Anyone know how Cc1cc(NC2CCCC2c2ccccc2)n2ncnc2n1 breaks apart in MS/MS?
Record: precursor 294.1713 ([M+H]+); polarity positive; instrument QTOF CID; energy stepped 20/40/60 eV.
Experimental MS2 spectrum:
> (67.029 | 3)
> (67.055 | 2) C5H7+
> (91.054 | 92) C7H7+
> (108.056 | 10)
> (109.051 | 31)
> (145.102 | 14) C11H13+
> (150.078 | 79) C6H8N5+
> (294.172 | 100) C17H20N5+
